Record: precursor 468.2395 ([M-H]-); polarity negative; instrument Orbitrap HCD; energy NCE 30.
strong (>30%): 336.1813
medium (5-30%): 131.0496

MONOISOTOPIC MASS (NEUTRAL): 469.2478
What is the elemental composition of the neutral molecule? C28H31N5O2
Annotated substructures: lactam, phenol, tertiary amine, aniline nitrogen, benzene ring, pyrrolidine, pyrimidine
Top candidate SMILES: CC1(C)C(=O)N(C2CCc3c(O)cccc32)c2nc(Nc3cccc(CN4CCCC4)c3)ncc21
